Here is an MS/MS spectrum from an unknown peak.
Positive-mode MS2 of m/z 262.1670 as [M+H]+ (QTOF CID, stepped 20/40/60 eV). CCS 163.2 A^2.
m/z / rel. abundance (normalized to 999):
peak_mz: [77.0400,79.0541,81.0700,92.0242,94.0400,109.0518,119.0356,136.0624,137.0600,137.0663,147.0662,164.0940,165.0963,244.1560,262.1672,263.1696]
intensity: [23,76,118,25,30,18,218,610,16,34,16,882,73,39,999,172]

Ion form [M+H]+; neutral M computed as 262.1670 - 1.0073 = 261.1597.
Candidates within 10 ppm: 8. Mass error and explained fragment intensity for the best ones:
C13H19N5O +2.9 ppm, 88%
C11H24N3O2P -3.4 ppm, 83%
C12H24ClN3O -4.1 ppm, 81%
C13H19N5O (+2.9 ppm, RDBE 7) gives the best fit to the product ions.
How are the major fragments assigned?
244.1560 C13H18N5+, loss of water (H2O)
164.0940 C7H10N5+, loss of C6H10O
136.0624 C5H6N5+, loss of C8H14O; protonated adenine
119.0356 C5H3N4+, loss of C8H17NO
81.0700 C6H9+, loss of C7H11N5O
79.0541 C6H7+, loss of C7H13N5O
Fragments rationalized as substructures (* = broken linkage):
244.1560 *C1CCC(Nc2ncnc3c2ncn3CC)CC1
164.0940 *Nc1ncnc2c1ncn2CC
136.0624 *Nc1ncnc2c1ncn2*
119.0356 *c1ncnc2c1ncn2*
Hit: (1r,4r)-4-[(9-ethyl-9H-purin-6-yl)amino]cyclohexan-1-ol, C13H19N5O, CCn1cnc2c(NC3CCC(O)CC3)ncnc21
